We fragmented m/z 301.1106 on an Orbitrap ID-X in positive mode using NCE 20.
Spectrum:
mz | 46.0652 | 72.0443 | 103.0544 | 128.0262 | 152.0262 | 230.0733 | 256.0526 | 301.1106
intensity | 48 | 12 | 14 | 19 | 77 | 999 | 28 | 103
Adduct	[M+H]+
Formula	C17H17ClN2O
Smiles	c1cc(Cl)cc2c1NC(=NCC)OC2(C)c1ccccc1
